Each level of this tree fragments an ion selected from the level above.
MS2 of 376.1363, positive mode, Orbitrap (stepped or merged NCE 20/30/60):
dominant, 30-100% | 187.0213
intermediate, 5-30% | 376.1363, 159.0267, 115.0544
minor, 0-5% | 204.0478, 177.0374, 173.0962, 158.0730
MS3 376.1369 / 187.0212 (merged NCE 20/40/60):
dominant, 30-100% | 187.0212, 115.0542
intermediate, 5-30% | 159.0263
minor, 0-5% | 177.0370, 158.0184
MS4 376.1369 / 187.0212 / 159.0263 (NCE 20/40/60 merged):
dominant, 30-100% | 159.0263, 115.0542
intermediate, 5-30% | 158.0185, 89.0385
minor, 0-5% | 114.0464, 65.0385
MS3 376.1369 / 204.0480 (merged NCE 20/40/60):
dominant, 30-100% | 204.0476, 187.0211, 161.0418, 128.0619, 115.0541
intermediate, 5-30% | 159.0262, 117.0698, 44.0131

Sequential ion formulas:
C23H22NO2S+, minus C12H15NO gives C11H7OS+, minus CO gives C10H7S+
C23H22NO2S+, minus C12H12O gives C11H10NOS+
1. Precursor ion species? [M+H-H2O]+
2. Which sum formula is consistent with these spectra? C23H23NO3S
3. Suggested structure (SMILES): COc1ccc2c(c1)CCCC2(O)CNC(=O)c1ccc(-c2ccsc2)cc1
